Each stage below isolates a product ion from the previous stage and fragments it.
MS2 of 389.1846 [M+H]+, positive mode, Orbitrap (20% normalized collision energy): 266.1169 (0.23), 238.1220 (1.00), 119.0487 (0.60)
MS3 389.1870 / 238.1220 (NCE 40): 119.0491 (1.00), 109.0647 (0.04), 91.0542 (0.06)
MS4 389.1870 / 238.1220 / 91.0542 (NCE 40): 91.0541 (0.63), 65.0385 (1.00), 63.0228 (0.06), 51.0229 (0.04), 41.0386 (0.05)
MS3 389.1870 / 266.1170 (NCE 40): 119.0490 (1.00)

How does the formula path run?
C24H25N2O3+, minus C8H9NO2 gives C16H16NO+, minus C9H9NO gives C7H7+
C24H25N2O3+, minus C7H9NO gives C17H16NO2+
Neutral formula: C24H24N2O3. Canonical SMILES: COc1ccc(NC(=O)C(Cc2ccccc2)NC(=O)c2ccc(C)cc2)cc1.
